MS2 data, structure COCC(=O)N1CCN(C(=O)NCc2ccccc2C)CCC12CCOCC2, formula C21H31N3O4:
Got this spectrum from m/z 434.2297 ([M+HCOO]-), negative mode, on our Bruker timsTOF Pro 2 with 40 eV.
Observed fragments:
mz <- c(88.040, 140.071, 216.072, 241.155, 308.055, 344.042, 399.068)
intensity <- c(6, 11, 8, 100, 3, 2, 2)
CCS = 201.4
